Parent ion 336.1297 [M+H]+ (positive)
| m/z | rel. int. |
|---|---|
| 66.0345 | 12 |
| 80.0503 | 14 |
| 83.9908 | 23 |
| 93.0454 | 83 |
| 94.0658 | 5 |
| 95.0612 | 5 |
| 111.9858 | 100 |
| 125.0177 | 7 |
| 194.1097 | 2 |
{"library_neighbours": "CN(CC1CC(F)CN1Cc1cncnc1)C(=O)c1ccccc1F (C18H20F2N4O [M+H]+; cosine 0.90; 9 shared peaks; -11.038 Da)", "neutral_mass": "335.1216", "formula": "C15H18FN5OS", "smiles": "CN(CC1CC(F)CN1Cc1cncnc1)C(=O)c1cscn1", "instrument": "Bruker timsTOF Pro 2", "collision_energy": "60 eV", "ccs": "172.1"}
